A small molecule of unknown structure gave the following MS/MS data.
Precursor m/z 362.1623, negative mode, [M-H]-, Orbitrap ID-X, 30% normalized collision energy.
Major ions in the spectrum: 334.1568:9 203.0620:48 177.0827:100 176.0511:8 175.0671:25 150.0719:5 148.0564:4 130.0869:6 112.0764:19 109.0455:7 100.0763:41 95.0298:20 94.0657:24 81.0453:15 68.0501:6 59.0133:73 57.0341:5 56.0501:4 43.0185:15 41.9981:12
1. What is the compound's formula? C17H22FN5O3
2. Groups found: alcohol; urea; benzene ring; morpholine; aryl fluoride
3. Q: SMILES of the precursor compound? c1ccc(Cn2nnc(NC(=O)N3CC(C)OC(CO)C3)c2C)cc1F
